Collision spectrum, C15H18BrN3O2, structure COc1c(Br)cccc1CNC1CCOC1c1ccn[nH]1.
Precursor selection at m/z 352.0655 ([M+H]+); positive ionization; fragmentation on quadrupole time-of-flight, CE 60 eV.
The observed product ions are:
| 168.9654 | 100 | "C7H6Br+"
| 90.0468 | 73 | "C7H6+"
| 89.0391 | 38 | "C7H5+"
| 91.0541 | 37 | "C7H7+"
| 92.0621 | 22 | "C7H8+"
| 120.0576 | 6 | "C6H6N3+"
| 81.0455 | 4 | "C4H5N2+"
| 109.0766 | 3 | "C6H9N2+"
| 170.9810 | 3 | "C7H8Br+"
| 95.0245 | 2 | "C4H3N2O+"
| 105.0338 | 2 | "C7H5O+"
